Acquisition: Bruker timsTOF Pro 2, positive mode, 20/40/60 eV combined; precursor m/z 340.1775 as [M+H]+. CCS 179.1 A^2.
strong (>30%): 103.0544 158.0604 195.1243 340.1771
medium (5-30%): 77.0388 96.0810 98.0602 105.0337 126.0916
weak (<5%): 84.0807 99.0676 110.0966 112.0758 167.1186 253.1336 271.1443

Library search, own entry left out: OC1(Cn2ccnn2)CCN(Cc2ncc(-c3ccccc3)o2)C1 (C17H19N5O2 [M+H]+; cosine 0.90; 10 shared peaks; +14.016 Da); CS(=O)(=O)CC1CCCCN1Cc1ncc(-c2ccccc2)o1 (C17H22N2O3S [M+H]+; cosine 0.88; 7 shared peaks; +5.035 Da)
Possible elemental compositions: C18H21N5O2 (+2.1 ppm), C16H31Cl2NO2 (-8.7 ppm), C11H26N5O5P (+9.0 ppm), C16H20F3N5 (+9.3 ppm); 33 CHNOPSFCl formulas within 10 ppm
Molecular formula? C18H21N5O2
Interpreted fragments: 253.1336 C16H17N2O+; 195.1243 C9H15N4O+; 158.0604 C10H8NO+; 126.0916 C7H12NO+; 110.0966 C7H12N+; 98.0602 C5H8NO+; 96.0810 C6H10N+; 77.0388 C6H5+
Detected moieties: alcohol, tertiary amine, benzene ring, piperidine
2D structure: OC1(Cn2ccnn2)CCCN(Cc2ncc(-c3ccccc3)o2)C1
Which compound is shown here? 1-[(5-phenyl-1,3-oxazol-2-yl)methyl]-3-[(1H-1,2,3-triazol-1-yl)methyl]piperidin-3-ol
